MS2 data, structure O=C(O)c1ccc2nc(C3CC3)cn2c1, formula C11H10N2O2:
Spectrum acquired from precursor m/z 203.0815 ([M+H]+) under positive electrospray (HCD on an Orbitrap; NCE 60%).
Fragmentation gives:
strong (>30%): 65.038 121.039 149.034 157.076 175.086
medium (5-30%): 55.054 78.033 80.049 81.057 96.044 103.054 105.044 117.057 130.065 131.060 138.042 142.052 156.068 175.050
